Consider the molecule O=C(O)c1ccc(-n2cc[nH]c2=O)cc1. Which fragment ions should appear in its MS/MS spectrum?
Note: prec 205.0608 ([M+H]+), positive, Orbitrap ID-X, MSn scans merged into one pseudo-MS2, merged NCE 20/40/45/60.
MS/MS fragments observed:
+++ [>30%]: 205.0607 [C10H9N2O3+], 91.0541, 131.0602 [C8H7N2+]
++ [5-30%]: 118.0650, 89.0385 [C7H5+], 161.0708 [C9H9N2O+], 117.0571, 116.0493, 65.0385, 132.0680 [C8H8N2+], 63.0228, 90.0463
